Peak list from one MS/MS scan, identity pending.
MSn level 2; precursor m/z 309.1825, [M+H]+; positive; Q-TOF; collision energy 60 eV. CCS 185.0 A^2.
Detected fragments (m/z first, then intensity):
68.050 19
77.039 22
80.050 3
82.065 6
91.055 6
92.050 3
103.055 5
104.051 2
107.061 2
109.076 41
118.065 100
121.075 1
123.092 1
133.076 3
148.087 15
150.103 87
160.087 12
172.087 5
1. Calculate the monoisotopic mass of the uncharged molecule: 308.1749
2. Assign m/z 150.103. C8H12N3+
3. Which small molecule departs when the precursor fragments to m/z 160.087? C8H11N3
4. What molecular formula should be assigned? C17H20N6
5. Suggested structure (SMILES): Cc1nc(C)c(C)c(NCc2nnc(-c3ccccc3)n2C)n1
